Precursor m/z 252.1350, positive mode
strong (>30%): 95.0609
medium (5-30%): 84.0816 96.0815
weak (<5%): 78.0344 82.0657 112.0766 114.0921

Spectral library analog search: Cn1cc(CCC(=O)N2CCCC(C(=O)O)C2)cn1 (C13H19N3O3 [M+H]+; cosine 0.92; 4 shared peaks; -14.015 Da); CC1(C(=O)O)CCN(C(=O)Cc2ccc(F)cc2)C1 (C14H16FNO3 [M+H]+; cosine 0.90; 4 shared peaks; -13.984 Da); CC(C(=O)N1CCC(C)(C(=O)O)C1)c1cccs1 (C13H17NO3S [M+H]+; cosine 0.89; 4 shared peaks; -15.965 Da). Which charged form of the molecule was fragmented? [M+H]+. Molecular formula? C12H17N3O3. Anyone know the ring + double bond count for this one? 6. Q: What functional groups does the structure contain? carboxylic acid, amide, pyrrolidine, pyrazole. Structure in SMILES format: Cc1ccnn1CC(=O)N1CCCC1(C)C(=O)O. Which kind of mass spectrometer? Bruker timsTOF Pro 2. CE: 40 eV. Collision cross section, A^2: 154.1.
